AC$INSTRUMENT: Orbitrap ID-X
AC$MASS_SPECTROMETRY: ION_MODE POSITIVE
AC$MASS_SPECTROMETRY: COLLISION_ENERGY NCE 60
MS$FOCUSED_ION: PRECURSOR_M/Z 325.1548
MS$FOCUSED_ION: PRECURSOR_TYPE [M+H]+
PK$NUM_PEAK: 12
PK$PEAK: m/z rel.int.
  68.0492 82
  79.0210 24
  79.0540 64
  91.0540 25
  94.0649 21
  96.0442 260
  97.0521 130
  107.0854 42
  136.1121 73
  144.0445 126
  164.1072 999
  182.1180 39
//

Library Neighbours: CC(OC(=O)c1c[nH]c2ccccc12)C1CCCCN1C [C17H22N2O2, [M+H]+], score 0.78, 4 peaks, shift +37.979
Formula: C19H20N2O3
Smiles: O(C(=O)c1c[nH]c2ccccc12)C1CC2CC3CC(C1)N2CC3=O
Name: dolasetron
